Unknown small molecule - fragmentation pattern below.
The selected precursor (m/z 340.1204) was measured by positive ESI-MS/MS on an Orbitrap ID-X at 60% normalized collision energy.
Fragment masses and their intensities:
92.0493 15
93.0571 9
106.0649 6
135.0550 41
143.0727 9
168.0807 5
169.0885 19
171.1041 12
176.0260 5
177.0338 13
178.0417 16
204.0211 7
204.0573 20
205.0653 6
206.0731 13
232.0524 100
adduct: [M+H]+
precursor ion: C19H19ClN3O+
fragments: 232.0524 C13H11ClNO+, 204.0573 C12H11ClN+, 135.0550 C7H7N2O+
formula: C19H18ClN3O
groups: amide; benzene ring; pyridine; aryl chloride
name: 4-(4-CHLOROPHENYL)-1-ETHYL-N-[(PYRIDIN-3-YL)METHYL]-1H-PYRROLE-2-CARBOXAMIDE
smiles: CCn1cc(-c2ccc(Cl)cc2)cc1C(=O)NCc1cccnc1
